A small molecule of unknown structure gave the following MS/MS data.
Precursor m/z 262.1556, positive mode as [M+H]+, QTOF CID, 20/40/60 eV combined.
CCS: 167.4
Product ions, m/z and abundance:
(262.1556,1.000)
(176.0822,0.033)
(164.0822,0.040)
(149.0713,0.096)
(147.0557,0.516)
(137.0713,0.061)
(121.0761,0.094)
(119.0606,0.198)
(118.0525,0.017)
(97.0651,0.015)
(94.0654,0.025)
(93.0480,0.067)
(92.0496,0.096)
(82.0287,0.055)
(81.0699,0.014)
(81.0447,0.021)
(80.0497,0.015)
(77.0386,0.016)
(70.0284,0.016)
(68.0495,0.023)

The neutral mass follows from [M+H]+ as 262.1556 - 1.0073 = 261.1483 Da.
10 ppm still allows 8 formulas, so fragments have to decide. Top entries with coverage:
C7H19N9S -0.3 ppm, 26%
C11H20FN3O3 -2.1 ppm, 12%
C14H19N3O2 +2.3 ppm, 94%
C7H16FN9O +8.2 ppm, 80%
Result: C14H19N3O2 explains the most MS/MS signal at +2.3 ppm, RDBE 7.
Interpretation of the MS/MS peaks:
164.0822 C8H10N3O+, loss of C6H10O
149.0713 C8H9N2O+, loss of C6H11NO
147.0557 C8H7N2O+, loss of C6H13NO
121.0761 C7H9N2+, loss of C7H11NO2
119.0606 C7H7N2+, loss of C7H13NO2
92.0496 C6H6N+, loss of C8H14N2O2
82.0287 C4H4NO+, loss of C10H16N2O
Rough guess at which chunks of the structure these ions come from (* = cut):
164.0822 *NC(=O)c1cnc(C2CC2)nc1
149.0713 *C(=O)c1cnc(C2CC2)nc1
147.0557 *C(=O)c1cnc(C2CC2)nc1
121.0761 *c1cnc(C2CC2)nc1
The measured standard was 2-cyclopropyl-N-[(oxan-3-yl)methyl]pyrimidine-5-carboxamide (C14H19N3O2), SMILES O=C(NCC1CCCOC1)c1cnc(C2CC2)nc1.
